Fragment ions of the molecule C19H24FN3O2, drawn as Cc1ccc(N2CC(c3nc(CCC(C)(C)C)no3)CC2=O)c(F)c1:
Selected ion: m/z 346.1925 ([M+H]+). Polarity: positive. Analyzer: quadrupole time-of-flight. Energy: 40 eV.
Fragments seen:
above 30% of base peak: m/z 138.072 [C8H9FN+] 192.083 [C11H11FNO+]
5-30%: m/z 136.056 [C8H7FN+] 164.088 [C10H11FN+]
below 5%: m/z 91.055 [C7H7+] 127.123 [C7H15N2+] 149.064 [C9H8FN+] 181.134 [C10H17N2O+]
